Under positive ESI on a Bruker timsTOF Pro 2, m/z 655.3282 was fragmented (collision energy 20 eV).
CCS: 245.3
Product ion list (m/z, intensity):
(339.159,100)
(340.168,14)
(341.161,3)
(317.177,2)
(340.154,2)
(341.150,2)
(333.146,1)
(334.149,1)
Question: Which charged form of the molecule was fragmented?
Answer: [2M+Na]+
Question: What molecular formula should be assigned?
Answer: C17H21FN4O
Question: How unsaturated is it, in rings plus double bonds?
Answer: 9
